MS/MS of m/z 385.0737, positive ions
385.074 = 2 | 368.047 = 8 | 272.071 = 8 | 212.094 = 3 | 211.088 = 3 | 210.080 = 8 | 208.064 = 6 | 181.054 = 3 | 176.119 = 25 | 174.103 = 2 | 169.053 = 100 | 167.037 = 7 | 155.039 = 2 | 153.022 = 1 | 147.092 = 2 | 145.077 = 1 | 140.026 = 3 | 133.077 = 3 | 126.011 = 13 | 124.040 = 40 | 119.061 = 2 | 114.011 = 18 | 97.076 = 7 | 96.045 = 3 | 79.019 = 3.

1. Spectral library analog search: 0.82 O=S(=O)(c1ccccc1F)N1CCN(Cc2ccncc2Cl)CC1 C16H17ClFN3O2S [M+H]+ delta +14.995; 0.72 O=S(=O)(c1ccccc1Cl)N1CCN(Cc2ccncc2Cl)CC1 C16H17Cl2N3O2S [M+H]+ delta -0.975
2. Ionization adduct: [M+H]+
3. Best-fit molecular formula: C15H17ClN4O4S
4. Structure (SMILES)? NC(=O)c1ccc(S(=O)(=O)N2CCN(Cc3ccncc3Cl)CC2)o1
5. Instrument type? Bruker timsTOF Pro 2
6. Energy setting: 40 eV
7. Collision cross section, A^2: 181.5
